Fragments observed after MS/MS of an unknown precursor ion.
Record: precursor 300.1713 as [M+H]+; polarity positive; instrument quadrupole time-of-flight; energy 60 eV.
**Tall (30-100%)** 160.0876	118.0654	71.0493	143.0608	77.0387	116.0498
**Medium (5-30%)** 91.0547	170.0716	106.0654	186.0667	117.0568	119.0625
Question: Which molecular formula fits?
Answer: C17H21N3O2
Question: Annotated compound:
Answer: N-[3-phenyl-1-(propan-2-yl)-1H-pyrazol-5-yl]oxolane-2-carboxamide
Question: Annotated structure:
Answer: CC(C)n1nc(-c2ccccc2)cc1NC(=O)C1CCCO1
